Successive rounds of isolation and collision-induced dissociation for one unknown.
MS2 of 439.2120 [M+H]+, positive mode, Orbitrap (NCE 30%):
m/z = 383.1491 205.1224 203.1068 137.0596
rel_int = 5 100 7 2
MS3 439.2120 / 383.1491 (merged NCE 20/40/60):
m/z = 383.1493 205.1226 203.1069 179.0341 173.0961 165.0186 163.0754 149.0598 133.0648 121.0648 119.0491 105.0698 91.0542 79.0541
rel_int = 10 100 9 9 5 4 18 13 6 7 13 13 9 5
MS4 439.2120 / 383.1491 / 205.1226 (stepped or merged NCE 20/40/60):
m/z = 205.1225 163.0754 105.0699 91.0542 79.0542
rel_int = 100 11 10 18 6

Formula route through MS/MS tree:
C26H31O6+, minus C4H8 gives C22H23O6+, minus C9H6O4 gives C13H17O2+
FORMULA: C26H30O6
CLASS: Isoflavonoids / O-methylated isoflavonoids
NP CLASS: Shikimates and Phenylpropanoids / Isoflavonoids / Isoflavanones
NAME: Tomentosanol A
SMILES: C=CC(C)(C)c1cc(C2COc3cc(O)c(CC=C(C)C)c(O)c3C2=O)c(OC)cc1O
REPORTED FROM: Sophora tonkinensis, Sophora tomentosa
